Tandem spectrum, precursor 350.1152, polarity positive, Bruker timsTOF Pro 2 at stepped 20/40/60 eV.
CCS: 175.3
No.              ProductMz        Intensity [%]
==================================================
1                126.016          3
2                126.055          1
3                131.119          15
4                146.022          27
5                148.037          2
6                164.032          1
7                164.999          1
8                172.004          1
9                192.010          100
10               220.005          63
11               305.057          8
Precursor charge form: [M+H]+
Which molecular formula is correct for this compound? C14H18F3N3O2S
What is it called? N-ethyl-2-(N-ethyl-2-{[5-(trifluoromethyl)pyridin-2-yl]sulfanyl}acetamido)acetamide
Inferred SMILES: CCNC(=O)CN(CC)C(=O)CSc1ccc(C(F)(F)F)cn1
